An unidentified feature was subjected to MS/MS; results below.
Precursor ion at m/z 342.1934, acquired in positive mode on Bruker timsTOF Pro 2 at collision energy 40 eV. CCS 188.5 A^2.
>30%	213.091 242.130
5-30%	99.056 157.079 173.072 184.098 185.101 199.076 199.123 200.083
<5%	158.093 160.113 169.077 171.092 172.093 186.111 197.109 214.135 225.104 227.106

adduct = [M+H]+
formula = C18H23N5O2
smiles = CCCc1c(NC(=O)N2CCNC(=O)C2)cnn1-c1ccc(C)cc1
